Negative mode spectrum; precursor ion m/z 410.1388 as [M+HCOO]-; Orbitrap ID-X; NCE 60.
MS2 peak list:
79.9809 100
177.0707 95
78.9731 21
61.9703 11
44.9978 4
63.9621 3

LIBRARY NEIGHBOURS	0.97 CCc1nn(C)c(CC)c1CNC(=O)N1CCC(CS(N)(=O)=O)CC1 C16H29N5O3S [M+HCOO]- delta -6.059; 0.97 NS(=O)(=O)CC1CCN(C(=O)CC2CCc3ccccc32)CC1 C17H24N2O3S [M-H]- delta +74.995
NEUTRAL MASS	365.1409
FORMULA	C17H23N3O4S
SMILES	Cc1oc2ccccc2c1CNC(=O)N1CCC(CS(N)(=O)=O)CC1
